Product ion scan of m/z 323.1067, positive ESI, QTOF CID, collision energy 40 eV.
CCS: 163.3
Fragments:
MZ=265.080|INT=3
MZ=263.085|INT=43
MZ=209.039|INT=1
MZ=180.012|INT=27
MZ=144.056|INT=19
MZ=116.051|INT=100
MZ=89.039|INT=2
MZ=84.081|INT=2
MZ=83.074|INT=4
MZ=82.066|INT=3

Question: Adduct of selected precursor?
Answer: [M+H]+
Question: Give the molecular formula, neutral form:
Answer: C15H18N2O4S
Question: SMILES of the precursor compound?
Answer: N#CCc1cccc(S(=O)(=O)N2CCCCC2CC(=O)O)c1
